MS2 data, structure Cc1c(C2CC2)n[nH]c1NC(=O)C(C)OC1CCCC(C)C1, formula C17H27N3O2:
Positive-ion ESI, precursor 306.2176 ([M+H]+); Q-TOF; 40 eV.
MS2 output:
97.1023 / 0.05 (C7H13+); 121.0771 / 0.03 (C7H9N2+); 123.0797 / 0.03 (C8H11O+); 136.0876 / 0.03 (C7H10N3+); 138.1034 / 0.43 (C7H12N3+); 148.0879 / 0.19 (C8H10N3+); 164.0821 / 0.02 (C8H10N3O+); 164.1190 / 1.00 (C9H14N3+); 174.1036 / 0.08 (C10H12N3+); 192.1143 / 0.19 (C10H14N3O+); 210.1247 / 0.08 (C10H16N3O2+)
